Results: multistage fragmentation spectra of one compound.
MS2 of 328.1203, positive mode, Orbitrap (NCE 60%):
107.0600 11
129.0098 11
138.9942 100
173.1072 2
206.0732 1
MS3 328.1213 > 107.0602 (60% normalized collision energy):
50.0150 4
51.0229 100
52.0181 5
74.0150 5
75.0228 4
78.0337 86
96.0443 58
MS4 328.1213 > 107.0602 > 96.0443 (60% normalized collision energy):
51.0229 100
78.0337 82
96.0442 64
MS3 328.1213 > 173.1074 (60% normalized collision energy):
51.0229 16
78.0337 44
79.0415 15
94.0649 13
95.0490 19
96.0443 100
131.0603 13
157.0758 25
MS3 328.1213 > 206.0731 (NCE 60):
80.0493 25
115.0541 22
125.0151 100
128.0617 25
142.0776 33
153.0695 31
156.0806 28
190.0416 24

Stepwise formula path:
C18H19ClN3O+ -(C12H12ClNO)-> C6H7N2+
C18H19ClN3O+ -(C7H6ClNO)-> C11H13N2+
C18H19ClN3O+ -(C6H6N2O)-> C12H13ClN+
{"adduct": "[M+H]+", "formula": "C18H18ClN3O", "smiles": "O=C(c1cccc(Cl)c1)N1CCC2CN(c3ccccn3)CC21"}
